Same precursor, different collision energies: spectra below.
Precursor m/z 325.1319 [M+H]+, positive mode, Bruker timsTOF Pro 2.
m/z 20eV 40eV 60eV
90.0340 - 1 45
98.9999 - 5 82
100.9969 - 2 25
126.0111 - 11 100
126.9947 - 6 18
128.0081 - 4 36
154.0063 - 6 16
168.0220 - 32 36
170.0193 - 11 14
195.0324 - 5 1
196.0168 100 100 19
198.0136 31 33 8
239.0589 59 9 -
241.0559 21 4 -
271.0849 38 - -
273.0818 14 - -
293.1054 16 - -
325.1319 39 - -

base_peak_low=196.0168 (C9H7ClNO2+); base_peak_high=126.0111 (C6H5ClN+)
{"formula": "C16H21ClN2O3", "smiles": "COCCN(CC1CC1)C(=O)c1cc(NC(C)=O)ccc1Cl", "name": "2-chloro-N-(cyclopropylmethyl)-5-acetamido-N-(2-methoxyethyl)benzamide"}
